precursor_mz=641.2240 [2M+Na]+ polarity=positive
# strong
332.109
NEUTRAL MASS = 309.1188
FORMULA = C13H18F3NO4
PRECURSOR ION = C26H36F6N2NaO8+
INSTRUMENT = Bruker timsTOF Pro 2
COLLISION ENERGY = 60 eV
CCS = 219.6
